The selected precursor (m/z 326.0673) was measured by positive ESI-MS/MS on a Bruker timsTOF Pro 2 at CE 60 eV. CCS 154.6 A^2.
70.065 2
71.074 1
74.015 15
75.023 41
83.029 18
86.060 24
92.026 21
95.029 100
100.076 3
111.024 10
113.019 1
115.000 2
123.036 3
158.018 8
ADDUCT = [M+H]+
NEUTRAL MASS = 325.0596
FORMULA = C12H14F3NO4S
NAME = 3-methyl-4-[2-(trifluoromethoxy)benzenesulfonyl]morpholine
SMILES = CC1COCCN1S(=O)(=O)c1ccccc1OC(F)(F)F
